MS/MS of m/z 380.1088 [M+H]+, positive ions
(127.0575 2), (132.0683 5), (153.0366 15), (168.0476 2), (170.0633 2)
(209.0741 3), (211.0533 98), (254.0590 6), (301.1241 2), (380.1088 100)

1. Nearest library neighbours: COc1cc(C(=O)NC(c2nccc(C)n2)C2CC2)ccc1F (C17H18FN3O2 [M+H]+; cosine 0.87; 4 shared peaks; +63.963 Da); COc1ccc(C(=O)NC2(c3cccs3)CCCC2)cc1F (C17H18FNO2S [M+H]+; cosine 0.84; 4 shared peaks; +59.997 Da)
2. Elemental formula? C17H21N3O3S2
3. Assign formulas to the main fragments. 254.0590 C10H12N3O3S+; 211.0533 C9H11N2O2S+; 153.0366 C8H9OS+; 132.0683 C8H8N2+
4. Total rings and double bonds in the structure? 9
5. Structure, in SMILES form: CCCc1cc(C(=O)NN=C(C)c2ccc(NS(C)(=O)=O)cc2)cs1
6. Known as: N-(4-{N-[(5-propyl-3-thienyl)carbonyl]ethanehydrazonoyl}phenyl)methanesulfonamide
7. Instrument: Orbitrap ID-X
8. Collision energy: NCE 20%
